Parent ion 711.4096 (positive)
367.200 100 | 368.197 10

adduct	[2M+Na]+
neutral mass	344.2100
formula	C20H28N2O3
precursor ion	C40H56N4NaO6+
instrument	Bruker timsTOF Pro 2
collision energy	20 eV
ccs	270.1
